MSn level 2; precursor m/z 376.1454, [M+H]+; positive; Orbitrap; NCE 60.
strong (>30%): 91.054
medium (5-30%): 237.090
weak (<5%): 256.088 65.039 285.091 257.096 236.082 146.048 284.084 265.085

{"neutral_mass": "375.1383", "precursor_ion": "C22H19FN3O2+", "fragments": "256.088 C14H11FN3O+; 91.054 C7H7+", "diagnostic_ions": "91.054 = benzyl/tropylium", "formula": "C22H18FN3O2", "rdbe": "15", "class": "Organoheterocyclic compounds > Diazanaphthalenes > Benzodiazines", "groups": "phenol; aniline nitrogen; benzene ring; pyrimidine; aryl fluoride", "smiles": "c1ccccc1COc1ccc2c(Nc3cc(O)c(C)cc3F)ncnc2c1"}
